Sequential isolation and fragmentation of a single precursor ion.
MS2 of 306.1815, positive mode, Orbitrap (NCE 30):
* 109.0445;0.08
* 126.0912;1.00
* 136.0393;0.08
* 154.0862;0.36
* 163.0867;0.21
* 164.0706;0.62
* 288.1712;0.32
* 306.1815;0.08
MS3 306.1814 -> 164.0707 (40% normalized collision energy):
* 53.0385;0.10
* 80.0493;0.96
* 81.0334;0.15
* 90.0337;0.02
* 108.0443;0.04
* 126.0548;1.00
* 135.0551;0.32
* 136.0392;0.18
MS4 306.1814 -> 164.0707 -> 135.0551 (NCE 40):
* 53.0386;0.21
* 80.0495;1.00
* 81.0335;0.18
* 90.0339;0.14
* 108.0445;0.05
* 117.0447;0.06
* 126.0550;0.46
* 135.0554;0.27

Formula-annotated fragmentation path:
C16H24N3O3+ -(C7H14N2O)-> C9H10NO2+
adduct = [M+H]+
formula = C16H23N3O3
smiles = c1cc(CC(=O)NC2CCC(=O)NC2(C)C)nc(OCC)c1
